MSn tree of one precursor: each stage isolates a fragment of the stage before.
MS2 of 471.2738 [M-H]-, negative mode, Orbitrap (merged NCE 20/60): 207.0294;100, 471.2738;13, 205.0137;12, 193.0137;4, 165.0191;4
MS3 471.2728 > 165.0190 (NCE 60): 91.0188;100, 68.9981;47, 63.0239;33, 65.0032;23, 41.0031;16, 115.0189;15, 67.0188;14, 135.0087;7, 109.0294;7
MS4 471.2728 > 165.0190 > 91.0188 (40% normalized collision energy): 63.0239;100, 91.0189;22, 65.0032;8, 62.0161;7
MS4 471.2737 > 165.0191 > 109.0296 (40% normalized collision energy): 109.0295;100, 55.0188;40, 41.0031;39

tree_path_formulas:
C28H39O6- -(C20H34O2)-> C8H5O4- -(C2O2)-> C6H5O2-
Formula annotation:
C28H40O6
Top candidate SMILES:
CC(C)CC(c1c(O)c(C=O)c(O)c(C=O)c1O)C1(C)CCC2C1C1C(CCC2(C)O)C1(C)C
